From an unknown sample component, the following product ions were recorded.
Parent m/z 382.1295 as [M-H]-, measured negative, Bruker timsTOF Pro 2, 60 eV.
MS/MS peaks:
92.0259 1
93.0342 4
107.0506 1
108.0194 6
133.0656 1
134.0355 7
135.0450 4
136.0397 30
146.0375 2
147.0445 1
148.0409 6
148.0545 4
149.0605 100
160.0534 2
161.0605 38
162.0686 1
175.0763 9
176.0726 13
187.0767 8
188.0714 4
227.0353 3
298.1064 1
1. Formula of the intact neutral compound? C21H21NO6
2. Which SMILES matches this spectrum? O=C(O)COc1cccc(C(=O)N2CCCC2c2cccc3c2OCCO3)c1
